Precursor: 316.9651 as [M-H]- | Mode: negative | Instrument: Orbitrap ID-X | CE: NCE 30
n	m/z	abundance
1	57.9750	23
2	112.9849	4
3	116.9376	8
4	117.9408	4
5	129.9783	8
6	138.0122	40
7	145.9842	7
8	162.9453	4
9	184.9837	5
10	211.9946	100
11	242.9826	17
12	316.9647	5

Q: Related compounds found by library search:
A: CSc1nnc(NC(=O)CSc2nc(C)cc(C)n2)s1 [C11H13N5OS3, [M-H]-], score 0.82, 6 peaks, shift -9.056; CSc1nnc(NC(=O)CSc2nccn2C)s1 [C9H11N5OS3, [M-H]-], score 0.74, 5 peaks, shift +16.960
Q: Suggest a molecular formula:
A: C9H10N4OS4
Q: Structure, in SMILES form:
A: CSc1nnc(NC(=O)CSc2nc(C)cs2)s1
